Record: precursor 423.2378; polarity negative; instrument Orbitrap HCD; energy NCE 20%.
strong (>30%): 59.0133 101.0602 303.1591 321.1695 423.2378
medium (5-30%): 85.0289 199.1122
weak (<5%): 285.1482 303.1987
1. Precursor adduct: [M-H]-
2. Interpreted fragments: 321.1695 C18H25O5-; 303.1591 C18H23O4-; 101.0602 C5H9O2-; 85.0289 C4H5O2-; 59.0133 C2H3O2-
3. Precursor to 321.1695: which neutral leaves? C5H10O2
4. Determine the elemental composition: C23H36O7
5. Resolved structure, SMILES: CCC(C)C(=O)OC1CC(O)C=C2C=CC(C)C(CCC(O)CC(O)CC(=O)O)C21
6. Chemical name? pravastatin
7. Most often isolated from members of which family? Trichocomaceae
